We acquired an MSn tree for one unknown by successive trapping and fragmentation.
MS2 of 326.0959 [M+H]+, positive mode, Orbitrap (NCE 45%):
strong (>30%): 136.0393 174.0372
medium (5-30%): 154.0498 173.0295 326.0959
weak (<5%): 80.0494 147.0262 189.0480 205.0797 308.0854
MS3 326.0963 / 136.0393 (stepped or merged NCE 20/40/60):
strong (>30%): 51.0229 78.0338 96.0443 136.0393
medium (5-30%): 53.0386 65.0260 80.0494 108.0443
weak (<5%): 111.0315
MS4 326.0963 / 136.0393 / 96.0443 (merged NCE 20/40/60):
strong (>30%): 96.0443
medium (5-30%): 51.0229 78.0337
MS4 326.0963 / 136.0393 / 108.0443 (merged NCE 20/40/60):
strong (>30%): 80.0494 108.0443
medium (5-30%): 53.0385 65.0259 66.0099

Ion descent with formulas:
C17H16N3O2S+, minus C10H10N2S gives C7H6NO2+, minus C2O gives C5H6NO+
C17H16N3O2S+, minus C10H10N2S gives C7H6NO2+, minus CO gives C6H6NO+
- Empirical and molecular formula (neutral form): C17H15N3O2S
- Which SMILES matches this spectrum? c1(-c2ccsc2)cncc(CNC(=O)c2cccnc2OC)c1
